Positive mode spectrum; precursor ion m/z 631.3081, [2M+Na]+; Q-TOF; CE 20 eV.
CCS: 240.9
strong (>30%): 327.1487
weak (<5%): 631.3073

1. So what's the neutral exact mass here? 304.1587
2. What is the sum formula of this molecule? C17H21FN2O2
3. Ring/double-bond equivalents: 8
